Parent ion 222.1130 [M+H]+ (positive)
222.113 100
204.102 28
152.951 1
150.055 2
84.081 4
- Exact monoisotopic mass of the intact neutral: 221.1052
- Best-fit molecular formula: C12H15NO3
- PRECURSOR_FORMULA: C12H16NO3+
- Major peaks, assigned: 204.102 C12H14NO2+, 84.081 C5H10N+
- Annotated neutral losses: H2O (water) to 204.102
- Any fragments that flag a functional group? 84.081 = tetrahydropyridinium (piperidine type)
- Connectivity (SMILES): O=C(O)c1ccc(N2CCC(O)CC2)cc1
- Instrument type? Orbitrap ID-X
- Energy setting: NCE 20%
